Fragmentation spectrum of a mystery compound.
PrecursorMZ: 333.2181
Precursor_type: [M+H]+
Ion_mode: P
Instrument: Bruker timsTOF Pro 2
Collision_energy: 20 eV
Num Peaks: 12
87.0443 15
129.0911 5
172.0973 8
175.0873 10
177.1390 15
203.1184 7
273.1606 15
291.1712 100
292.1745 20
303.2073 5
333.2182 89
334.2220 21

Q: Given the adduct [M+H]+, what is the neutral mass? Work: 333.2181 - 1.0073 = 332.2108 Da.
10 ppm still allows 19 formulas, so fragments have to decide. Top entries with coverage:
C12H28N8OS +0.4 ppm, 61%
C19H28N2O3 +2.5 ppm, 81%
C9H26F2N8O3 +3.7 ppm, 69%
C13H29N6O2P +5.6 ppm, 70%
Note: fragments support C19H28N2O3 best. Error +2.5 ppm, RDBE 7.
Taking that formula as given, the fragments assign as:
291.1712 C16H23N2O3+, loss of propene (C3H6)
273.1606 C16H21N2O2+, loss of C3H8O
203.1184 C12H15N2O+, loss of C7H14O2
177.1390 C11H17N2+, loss of C8H12O3
175.0873 C10H11N2O+, loss of C9H18O2
172.0973 C8H14NO3+, loss of C11H15N
87.0443 C4H7O2+, loss of C15H22N2O
Fragment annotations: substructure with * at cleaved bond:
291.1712 *OC1(C(=O)N2CCCN(c3ccccc3)CC2)CCOC1
273.1606 *C1(C(=O)N2CCCN(c3ccccc3)CC2)CCOC1
203.1184 *C(=O)N1CCCN(c2ccccc2)CC1
177.1390 *N1CCCN(c2ccccc2)CC1
These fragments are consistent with 1-phenyl-4-[3-(propan-2-yloxy)oxolane-3-carbonyl]-1,4-diazepane, C19H28N2O3 (c1(N2CCCN(C(=O)C3(OC(C)C)CCOC3)CC2)ccccc1).
